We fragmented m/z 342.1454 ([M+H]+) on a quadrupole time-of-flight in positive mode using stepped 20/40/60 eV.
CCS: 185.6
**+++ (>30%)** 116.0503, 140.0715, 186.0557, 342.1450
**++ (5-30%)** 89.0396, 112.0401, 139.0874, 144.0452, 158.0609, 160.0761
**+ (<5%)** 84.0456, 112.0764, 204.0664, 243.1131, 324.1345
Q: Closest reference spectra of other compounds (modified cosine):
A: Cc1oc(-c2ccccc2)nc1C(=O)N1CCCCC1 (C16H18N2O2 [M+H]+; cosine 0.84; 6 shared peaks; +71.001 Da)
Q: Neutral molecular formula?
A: C18H19N3O4
Q: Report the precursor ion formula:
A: C18H20N3O4+
Q: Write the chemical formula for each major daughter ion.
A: 186.0557 C11H8NO2+; 160.0761 C10H10NO+; 158.0609 C10H8NO+; 144.0452 C9H6NO+; 140.0715 C7H10NO2+; 139.0874 C7H11N2O+; 116.0503 C8H6N+; 112.0401 C5H6NO2+
Q: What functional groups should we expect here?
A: amide; imide; benzene ring
Q: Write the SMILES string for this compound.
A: Cc1oc(-c2ccccc2)nc1C(=O)NCCCN1C(=O)CCC1=O
